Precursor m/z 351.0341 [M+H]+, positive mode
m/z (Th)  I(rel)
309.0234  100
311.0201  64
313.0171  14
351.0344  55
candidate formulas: C9H17ClFN2O5PS (0.0 ppm), C10H17Cl2FN2O4S (-0.5 ppm), C13H16Cl2N2O3S (+2.7 ppm); 148 CHNOPSFCl formulas within 10 ppm
formula: C13H16Cl2N2O3S
fragments: 309.0234 C11H15Cl2N2O2S+
neutral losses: C2H2O (ketene) to 309.0234
name: 1-[4-(3,5-dichlorobenzenesulfonyl)-1,4-diazepan-1-yl]ethan-1-one
smiles: CC(=O)N1CCCN(S(=O)(=O)c2cc(Cl)cc(Cl)c2)CC1
instrument: Bruker timsTOF Pro 2
collision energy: 20 eV
ccs: 176.7
